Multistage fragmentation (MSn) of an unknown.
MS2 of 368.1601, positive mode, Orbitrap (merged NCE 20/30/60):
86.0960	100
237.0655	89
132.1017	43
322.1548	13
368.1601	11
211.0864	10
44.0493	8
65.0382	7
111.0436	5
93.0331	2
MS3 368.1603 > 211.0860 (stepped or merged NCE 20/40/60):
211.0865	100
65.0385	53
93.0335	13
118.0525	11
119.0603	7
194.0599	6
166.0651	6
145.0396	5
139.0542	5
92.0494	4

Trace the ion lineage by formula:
C20H22N3O4+ -(C7H11NO3)-> C13H11N2O+
The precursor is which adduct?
[M+H]+
Formula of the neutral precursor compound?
C20H21N3O4
Can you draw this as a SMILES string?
CC(C)CC(NC(=O)Nc1cccc(-c2nc3ccccc3o2)c1)C(=O)O
